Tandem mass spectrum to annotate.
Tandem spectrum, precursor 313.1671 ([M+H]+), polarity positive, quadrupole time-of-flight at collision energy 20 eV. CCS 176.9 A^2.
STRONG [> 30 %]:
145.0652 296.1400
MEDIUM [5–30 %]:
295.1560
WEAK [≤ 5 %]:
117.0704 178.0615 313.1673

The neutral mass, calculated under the [M+H]+ assumption, is 313.1671 - 1.0073 = 312.1598 Da.
Against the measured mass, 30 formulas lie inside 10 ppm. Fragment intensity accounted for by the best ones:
C9H22ClFN8O +2.9 ppm, 97%
C8H22FN8O2P +3.5 ppm, 98%
C17H20N4O2 +3.8 ppm, 100%
C14H24ClF3N2 +5.8 ppm, 90%
Selected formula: C17H20N4O2 (error +3.8 ppm, RDBE 10).
Annotated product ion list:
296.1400 C17H18N3O2+, loss of ammonia (H3N)
295.1560 C17H19N4O+, loss of water (H2O)
178.0615 C8H8N3O2+, loss of C9H13N
145.0652 C10H9O+, loss of C7H12N4O
It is 4-(2,3-dihydro-1H-indene-4-amido)-3-(propan-2-yl)-1H-pyrazole-5-carboxamide, C17H20N4O2; SMILES string C1CCc2c1cccc2C(=O)Nc1c(C(C)C)n[nH]c1C(N)=O.
